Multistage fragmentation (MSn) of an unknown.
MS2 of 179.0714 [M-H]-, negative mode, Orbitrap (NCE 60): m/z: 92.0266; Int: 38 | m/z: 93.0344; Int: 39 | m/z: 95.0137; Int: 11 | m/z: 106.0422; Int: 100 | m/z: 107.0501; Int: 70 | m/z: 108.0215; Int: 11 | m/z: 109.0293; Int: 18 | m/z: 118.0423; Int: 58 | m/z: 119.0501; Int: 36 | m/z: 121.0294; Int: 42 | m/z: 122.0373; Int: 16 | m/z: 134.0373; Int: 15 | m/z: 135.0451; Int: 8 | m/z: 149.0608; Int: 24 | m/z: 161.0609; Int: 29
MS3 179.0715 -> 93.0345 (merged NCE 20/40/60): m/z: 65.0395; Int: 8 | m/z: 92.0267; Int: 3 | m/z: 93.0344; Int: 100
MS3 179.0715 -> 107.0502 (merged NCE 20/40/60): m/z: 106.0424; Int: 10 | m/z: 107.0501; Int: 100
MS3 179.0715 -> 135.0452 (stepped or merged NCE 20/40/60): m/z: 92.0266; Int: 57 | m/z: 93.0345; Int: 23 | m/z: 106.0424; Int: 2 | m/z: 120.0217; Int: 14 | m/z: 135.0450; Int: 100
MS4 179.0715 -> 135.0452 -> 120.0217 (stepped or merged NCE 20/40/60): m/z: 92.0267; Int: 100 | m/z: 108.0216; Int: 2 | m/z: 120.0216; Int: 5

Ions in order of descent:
C10H11O3- -(C4H6O2)-> C6H5O-
C10H11O3- -(C3H4O2)-> C7H7O-
C10H11O3- -(C2H4O)-> C8H7O2- -(CH3)-> C7H4O2-
- Neutral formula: C10H12O3
- What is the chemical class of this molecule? Carbonyl compounds
- Can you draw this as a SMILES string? CC(=O)c1ccc(O)c(CCO)c1
- Identified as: 1-[4-hydroxy-3-(2-hydroxyethyl)phenyl]ethan-1-one
